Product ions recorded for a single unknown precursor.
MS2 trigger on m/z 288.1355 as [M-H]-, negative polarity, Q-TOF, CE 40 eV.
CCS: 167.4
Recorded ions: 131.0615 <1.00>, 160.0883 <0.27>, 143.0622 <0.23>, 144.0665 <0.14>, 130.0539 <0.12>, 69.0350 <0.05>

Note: [M-H]- assumed; M = 288.1355 + 1.0073 = 289.1428 Da.
Of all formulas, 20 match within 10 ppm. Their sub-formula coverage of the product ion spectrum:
C15H19N3O3 +0.5 ppm, 100%
C13H24NO4P -5.3 ppm, 100%
C8H16FN9O2 +5.8 ppm, 100%
C14H24ClNO3 -5.9 ppm, 100%
Parsimony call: C15H19N3O3 (+0.5 ppm, RDBE 8) beats C13H24NO4P, which covers the fragments equally but needs more heteroatom kinds.
MS2 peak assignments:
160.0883 C9H10N3-, loss of C6H8O3
144.0665 C6H10NO3-, loss of C9H8N2
143.0622 C9H7N2-, loss of C6H11NO3
131.0615 C8H7N2-, loss of C7H11NO3
130.0539 C8H6N2-, loss of C7H12NO3
Fragment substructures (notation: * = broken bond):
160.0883 *NCCc1nc2ccccc2[nH]1
144.0665 *NC(=O)C1(O)CCOCC1
143.0622 *CCc1nc2ccccc2[nH]1
131.0615 *Cc1nc2ccccc2[nH]1
We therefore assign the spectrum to O=C(NCCc1nc2ccccc2[nH]1)C1(O)CCOCC1, a compound of formula C15H19N3O3.
